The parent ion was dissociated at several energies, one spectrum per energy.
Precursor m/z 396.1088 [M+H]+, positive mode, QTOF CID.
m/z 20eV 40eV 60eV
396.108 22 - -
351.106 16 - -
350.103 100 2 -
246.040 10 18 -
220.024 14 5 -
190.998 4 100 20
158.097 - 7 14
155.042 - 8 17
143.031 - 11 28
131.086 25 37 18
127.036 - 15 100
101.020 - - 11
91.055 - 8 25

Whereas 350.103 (C18H18F2NO2S+) is the most intense fragment under gentle conditions, 127.036 (C7H5F2+) prevails under harsh ones.
{"fragments": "350.103 C18H18F2NO2S+; 246.040 C10H10F2NO2S+; 220.024 C8H8F2NO2S+; 190.998 C7H5F2O2S+; 131.086 C10H11+; 127.036 C7H5F2+", "formula": "C19H19F2NO4S", "smiles": "Cc1ccc(S(=O)(=O)N2CCC(C(=O)O)(c3ccccc3)CC2)c(F)c1F"}
